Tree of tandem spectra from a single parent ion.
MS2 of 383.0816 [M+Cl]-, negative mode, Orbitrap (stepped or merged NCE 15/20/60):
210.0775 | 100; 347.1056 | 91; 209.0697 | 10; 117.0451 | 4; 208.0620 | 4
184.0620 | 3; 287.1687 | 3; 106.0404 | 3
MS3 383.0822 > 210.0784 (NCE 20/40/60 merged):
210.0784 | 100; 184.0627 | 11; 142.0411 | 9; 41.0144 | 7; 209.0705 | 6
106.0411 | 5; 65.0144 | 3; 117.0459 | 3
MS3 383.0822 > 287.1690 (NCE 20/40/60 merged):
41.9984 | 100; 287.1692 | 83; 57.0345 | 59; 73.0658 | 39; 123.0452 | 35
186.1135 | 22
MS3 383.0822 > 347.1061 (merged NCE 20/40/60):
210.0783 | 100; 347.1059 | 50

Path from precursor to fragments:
C18H13ClFN6O- -(C7H5ClFNO)-> C11H8N5-
C18H13ClFN6O- -(ClH)-> C18H12FN6O-
FORMULA	C18H13FN6O
SMILES	Cc1c(C(=O)Nc2ccc(F)cc2)cnc2nc(-c3cccnc3)nn12
